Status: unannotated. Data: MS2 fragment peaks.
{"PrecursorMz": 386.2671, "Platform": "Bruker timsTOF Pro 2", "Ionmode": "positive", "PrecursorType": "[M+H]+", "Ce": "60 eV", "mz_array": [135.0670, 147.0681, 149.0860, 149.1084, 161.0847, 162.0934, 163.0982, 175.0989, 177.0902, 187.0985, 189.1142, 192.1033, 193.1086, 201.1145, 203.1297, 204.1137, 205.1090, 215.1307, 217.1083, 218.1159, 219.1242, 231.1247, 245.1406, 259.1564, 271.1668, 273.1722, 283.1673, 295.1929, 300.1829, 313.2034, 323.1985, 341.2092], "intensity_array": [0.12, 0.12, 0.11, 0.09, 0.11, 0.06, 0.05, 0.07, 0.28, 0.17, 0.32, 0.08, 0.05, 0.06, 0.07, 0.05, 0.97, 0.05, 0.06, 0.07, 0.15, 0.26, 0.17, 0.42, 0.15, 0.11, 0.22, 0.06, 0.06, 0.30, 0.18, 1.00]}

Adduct [M+H]+ -> M = 386.2671 - 1.0073 = 385.2598 Da
Within 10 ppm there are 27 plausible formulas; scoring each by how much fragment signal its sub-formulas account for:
C22H34F3NO +1.5 ppm, 83%
C20H31N7O +2.1 ppm, 95%
C24H35NO3 -4.9 ppm, 82%
C19H35N3O5 +5.6 ppm, 84%
C20H36FN3OS +9.1 ppm, 71%
The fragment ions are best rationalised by C20H31N7O (delta +2.1 ppm, RDBE 9).
With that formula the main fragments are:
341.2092 C18H25N6O+, loss of dimethylamine or ethylamine (C2H7N)
259.1564 C14H19N4O+, loss of C6H13N3
231.1247 C12H15N4O+, loss of C8H17N3
205.1090 C10H13N4O+, loss of C10H19N3
189.1142 C10H13N4+, loss of C10H19N3O
Substructure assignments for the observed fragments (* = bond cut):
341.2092 *CC1CC(O)CN1c1cc(N2CCC(Cc3ccn[nH]3)CC2)ncn1
The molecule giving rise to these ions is CN(C)CC1CC(O)CN1c1cc(N2CCC(Cc3ccn[nH]3)CC2)ncn1 (C20H31N7O).
